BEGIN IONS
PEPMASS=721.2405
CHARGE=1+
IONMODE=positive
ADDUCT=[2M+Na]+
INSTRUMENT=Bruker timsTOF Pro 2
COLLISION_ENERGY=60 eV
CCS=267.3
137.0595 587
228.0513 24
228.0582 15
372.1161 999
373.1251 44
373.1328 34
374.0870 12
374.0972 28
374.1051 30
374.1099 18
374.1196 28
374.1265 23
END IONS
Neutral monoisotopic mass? 349.1260. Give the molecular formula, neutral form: C17H20FN3O2S. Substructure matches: amide; thioether; benzene ring; pyrazole; aryl fluoride. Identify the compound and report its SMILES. Fc1ccccc1-n1ccc(C(=O)NCC2(SC)CCOCC2)n1.
